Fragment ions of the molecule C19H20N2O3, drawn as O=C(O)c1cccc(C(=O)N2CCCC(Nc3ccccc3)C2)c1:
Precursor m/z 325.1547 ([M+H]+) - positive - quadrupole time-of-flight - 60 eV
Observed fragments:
strong (>30%): [121.029 / 149.025]
medium (5-30%): [65.039 / 93.034 / 103.019]
weak (<5%): [75.024]
CCS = 180.6
